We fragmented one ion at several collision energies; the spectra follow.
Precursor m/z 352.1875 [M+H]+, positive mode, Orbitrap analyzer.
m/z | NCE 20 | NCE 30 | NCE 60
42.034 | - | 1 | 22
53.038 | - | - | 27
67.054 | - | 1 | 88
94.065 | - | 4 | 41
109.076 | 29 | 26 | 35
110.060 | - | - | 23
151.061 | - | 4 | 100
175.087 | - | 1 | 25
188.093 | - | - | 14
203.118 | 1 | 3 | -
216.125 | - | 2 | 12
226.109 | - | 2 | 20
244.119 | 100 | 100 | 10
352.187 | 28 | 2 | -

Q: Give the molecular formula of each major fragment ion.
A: 244.119 C12H14N5O+, 226.109 C12H12N5+, 216.125 C11H14N5+, 188.093 C9H10N5+, 175.087 C10H11N2O+, 110.060 C6H8NO+, 109.076 C6H9N2+, 94.065 C6H8N+
Q: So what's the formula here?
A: C18H21N7O
Q: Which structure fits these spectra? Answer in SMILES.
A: c1(N2CCCC(C(=O)Nc3ccc(C)cn3)C2)ncnc2c1cnn2C
